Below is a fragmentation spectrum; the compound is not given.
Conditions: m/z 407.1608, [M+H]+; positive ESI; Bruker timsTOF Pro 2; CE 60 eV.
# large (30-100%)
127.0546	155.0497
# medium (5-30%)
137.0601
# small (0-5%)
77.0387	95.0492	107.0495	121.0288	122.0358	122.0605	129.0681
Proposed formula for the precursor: C23H23N2O5+. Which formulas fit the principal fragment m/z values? 155.0497 C11H7O+; 137.0601 C8H9O2+; 127.0546 C10H7+; 122.0605 C7H8NO+. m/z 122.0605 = C7H8NO+. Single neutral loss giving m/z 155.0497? C12H16N2O4. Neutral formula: C23H22N2O5. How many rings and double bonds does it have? 14. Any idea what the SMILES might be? COC(=O)C(NC(=O)CCNC(=O)c1ccc2ccccc2c1)c1ccc(O)cc1.
